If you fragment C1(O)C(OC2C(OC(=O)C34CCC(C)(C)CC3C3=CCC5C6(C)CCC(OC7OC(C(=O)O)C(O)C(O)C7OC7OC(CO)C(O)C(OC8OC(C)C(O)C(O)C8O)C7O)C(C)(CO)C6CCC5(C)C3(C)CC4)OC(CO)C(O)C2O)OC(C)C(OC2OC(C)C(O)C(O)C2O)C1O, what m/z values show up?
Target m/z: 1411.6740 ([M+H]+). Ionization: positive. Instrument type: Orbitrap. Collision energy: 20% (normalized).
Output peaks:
INTENSE | 455.3531 437.3424 293.1234 239.0919 129.0540 111.0440 85.0282
MODERATE | 147.0655
